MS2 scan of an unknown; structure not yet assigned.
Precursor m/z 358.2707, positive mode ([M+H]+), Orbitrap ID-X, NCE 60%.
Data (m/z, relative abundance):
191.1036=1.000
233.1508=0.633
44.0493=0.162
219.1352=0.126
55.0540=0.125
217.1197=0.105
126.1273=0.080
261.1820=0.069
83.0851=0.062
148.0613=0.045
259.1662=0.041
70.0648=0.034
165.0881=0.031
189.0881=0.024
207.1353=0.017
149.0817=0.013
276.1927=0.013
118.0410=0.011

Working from [M+H]+: M = 358.2707 - 1.0073 = 357.2634 Da.
3 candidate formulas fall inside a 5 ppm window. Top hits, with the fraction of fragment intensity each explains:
C18H35N3O4 +1.9 ppm, 18%
C19H31N7 -1.9 ppm, 100%
C21H34F3N -2.6 ppm, 97%
Tied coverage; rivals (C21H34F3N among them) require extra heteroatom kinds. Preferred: C19H31N7, -1.9 ppm, RDBE 8.
Peak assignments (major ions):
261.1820 C13H21N6+, loss of C6H11N
233.1508 C11H17N6+, loss of C8H15N
219.1352 C10H15N6+, loss of C9H17N
217.1197 C10H13N6+, loss of C9H19N
191.1036 C8H11N6+, loss of C11H21N
126.1273 C8H16N+, loss of C11H16N6
83.0851 C6H11+, loss of C13H21N7
55.0540 C4H7+, loss of C15H25N7
44.0493 C2H6N+, loss of C17H26N6
Structural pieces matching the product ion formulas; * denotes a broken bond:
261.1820 *CCN(CC*)c1nc(NC(C)C)c2cnn(C)c2n1
83.0851 *C1CCCCC1
Identified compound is 6-(4-CYCLOHEXYLPIPERAZIN-1-YL)-1-METHYL-N-(PROPAN-2-YL)-1H-PYRAZOLO[3,4-D]PYRIMIDIN-4-AMINE; C19H31N7; CC(C)Nc1nc(N2CCN(C3CCCCC3)CC2)nc2c1cnn2C
